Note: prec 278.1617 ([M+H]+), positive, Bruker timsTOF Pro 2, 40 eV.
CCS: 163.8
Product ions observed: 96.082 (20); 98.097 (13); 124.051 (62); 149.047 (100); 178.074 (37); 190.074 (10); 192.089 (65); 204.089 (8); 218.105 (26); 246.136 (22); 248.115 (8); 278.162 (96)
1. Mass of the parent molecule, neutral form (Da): 277.1539
2. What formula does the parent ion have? C13H20N5O2+
3. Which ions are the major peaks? 246.136 C12H16N5O+; 218.105 C10H12N5O+; 192.089 C8H10N5O+; 178.074 C7H8N5O+; 149.047 C6H5N4O+
4. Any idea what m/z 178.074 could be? C7H8N5O+
5. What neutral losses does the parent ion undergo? CH4O (methanol) to 246.136
6. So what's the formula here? C13H19N5O2
7. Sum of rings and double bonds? 7
8. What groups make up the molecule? methoxy, aniline nitrogen, piperidine, pyrazole, pyrimidine
9. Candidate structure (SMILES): COCC1CCCN(c2nc3c(cnn3C)c(=O)[nH]2)C1
10. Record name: 6-[3-(methoxymethyl)piperidin-1-yl]-1-methyl-1H,4H,5H-pyrazolo[3,4-d]pyrimidin-4-one
